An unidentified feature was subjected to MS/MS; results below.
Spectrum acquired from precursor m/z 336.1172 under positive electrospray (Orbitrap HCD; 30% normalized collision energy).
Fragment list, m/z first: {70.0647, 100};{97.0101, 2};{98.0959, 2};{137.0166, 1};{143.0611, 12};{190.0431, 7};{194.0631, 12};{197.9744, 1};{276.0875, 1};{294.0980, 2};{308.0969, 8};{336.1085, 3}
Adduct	[M+H]+
Formula	C16H18FN3O2S
Smiles	c1(F)c(CC)ncnc1OC1CCN(C(=O)Cc2ccsc2)C1
